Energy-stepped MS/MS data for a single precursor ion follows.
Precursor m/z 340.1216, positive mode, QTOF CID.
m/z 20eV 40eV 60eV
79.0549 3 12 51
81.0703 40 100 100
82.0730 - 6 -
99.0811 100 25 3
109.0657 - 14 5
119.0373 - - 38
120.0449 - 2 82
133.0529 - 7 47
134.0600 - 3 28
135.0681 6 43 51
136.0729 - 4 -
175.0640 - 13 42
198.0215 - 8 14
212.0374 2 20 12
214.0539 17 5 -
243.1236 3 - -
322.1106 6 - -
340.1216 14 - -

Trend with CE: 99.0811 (C6H11O+) dominant early, 81.0703 (C6H9+) dominant late.
What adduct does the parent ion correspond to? [M+H]+
Major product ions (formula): 214.0539 C9H12NO3S+; 212.0374 C9H10NO3S+; 198.0215 C8H8NO3S+; 135.0681 C8H9NO+; 134.0600 C8H8NO+; 133.0529 C8H7NO+; 120.0449 C7H6NO+; 119.0373 C7H5NO+
From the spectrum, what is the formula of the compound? C16H21NO5S
What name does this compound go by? 4-(5,5-dimethyloxolane-2-carbonyl)-6-methanesulfonyl-3,4-dihydro-2H-1,4-benzoxazine
Assigned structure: C1(C(=O)N2CCOc3ccc(S(C)(=O)=O)cc32)CCC(C)(C)O1
